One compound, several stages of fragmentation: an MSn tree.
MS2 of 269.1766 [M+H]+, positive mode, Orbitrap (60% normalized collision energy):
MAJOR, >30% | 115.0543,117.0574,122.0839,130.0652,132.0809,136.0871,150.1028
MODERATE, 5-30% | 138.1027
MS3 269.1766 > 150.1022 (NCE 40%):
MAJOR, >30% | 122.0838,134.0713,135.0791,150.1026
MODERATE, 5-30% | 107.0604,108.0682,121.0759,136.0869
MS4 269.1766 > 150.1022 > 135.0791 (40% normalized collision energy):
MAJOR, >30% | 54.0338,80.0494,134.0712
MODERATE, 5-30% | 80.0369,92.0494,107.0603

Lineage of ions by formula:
C16H21N4+ -(C8H9N)-> C8H12N3+ -(CH3)-> C7H9N3+
- Formula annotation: C16H20N4
- Compound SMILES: CC(C)c1cc(N2CCCC2c2cccnc2)ncn1
